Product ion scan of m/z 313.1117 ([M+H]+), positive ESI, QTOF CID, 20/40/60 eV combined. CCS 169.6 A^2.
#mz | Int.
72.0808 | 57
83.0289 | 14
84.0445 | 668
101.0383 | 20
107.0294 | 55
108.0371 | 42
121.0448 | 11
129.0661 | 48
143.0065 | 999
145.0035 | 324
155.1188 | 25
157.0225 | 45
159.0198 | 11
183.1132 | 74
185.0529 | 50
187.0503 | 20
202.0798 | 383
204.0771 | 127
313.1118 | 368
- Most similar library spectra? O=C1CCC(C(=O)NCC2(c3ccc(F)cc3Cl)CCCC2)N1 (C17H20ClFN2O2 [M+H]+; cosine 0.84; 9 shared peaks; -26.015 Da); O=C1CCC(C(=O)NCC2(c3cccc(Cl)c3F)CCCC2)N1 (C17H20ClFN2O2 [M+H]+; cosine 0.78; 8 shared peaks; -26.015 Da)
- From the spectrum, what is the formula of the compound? C15H18ClFN2O2
- List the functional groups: amide; lactam; benzene ring; aryl fluoride; aryl chloride
- What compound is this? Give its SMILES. CC(C)(CNC(=O)C1CCC(=O)N1)c1c(F)cccc1Cl
- Compound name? N-[2-(2-chloro-6-fluorophenyl)-2-methylpropyl]-5-oxopyrrolidine-2-carboxamide
